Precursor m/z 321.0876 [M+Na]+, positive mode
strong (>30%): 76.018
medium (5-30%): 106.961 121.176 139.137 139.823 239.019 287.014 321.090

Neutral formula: C13H18N2O4S. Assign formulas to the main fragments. 76.018 C5H2N+. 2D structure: O=C(O)C1CCC(CNS(=O)(=O)c2cccnc2)CC1. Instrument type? Bruker timsTOF Pro 2. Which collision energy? stepped 20/40/60 eV. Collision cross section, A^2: 173.1.
